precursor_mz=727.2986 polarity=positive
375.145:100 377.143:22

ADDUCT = [2M+Na]+
FORMULA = C18H25ClN2O3
INSTRUMENT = Bruker timsTOF Pro 2
COLLISION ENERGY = 40 eV
CCS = 249.1
